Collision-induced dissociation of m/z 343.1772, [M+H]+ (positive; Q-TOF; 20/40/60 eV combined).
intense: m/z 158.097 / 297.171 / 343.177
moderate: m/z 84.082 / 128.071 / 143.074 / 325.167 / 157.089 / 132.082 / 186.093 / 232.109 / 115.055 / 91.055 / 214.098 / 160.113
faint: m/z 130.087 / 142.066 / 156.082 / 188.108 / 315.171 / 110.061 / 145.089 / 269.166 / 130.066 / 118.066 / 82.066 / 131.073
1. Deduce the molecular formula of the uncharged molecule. C18H22N4O3
2. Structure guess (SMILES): n1nc(CC(=O)N2CCCCC2C(=O)O)c(C)n1-c1ccc(C)cc1
3. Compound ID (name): 1-{2-[5-methyl-1-(4-methylphenyl)-1H-1,2,3-triazol-4-yl]acetyl}piperidine-2-carboxylic acid
